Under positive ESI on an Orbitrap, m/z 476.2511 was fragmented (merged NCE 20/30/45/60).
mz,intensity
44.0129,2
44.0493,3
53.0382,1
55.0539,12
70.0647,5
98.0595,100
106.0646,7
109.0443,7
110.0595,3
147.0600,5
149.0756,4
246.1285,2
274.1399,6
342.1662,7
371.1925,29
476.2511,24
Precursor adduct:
[M+H]+
Formulas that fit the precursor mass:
C29H31F2N3O (+0.6 ppm), C25H43Cl2NOS (-0.9 ppm), C23H33N5O6 (+1.6 ppm), C32H30FN3 (+3.0 ppm); 76 CHNOPSFCl formulas within 5 ppm
Formula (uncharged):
C29H31F2N3O
What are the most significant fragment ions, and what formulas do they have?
371.1925 C22H25F2N2O+, 109.0443 C7H6F+, 106.0646 C7H8N+, 98.0595 C5H8NO+, 55.0539 C4H7+
List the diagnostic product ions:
109.0443 = fluorobenzyl
Resolved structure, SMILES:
C(CC(c1ccc(F)cc1)c1ccc(F)cc1)CN1CCC2(CC1)C(=O)NCN2c1ccccc1
Title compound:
Fluspirilene
